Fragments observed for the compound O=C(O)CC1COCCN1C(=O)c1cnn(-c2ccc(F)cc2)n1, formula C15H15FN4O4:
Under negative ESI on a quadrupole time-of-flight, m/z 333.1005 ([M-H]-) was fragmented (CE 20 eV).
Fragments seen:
above 30% of base peak: [162.0473 [C8H5FN3-],289.1099 [C14H14FN4O2-],333.0993 [C15H14FN4O4-]]
5-30%: [110.0405,135.0365]
CCS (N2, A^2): 184.4
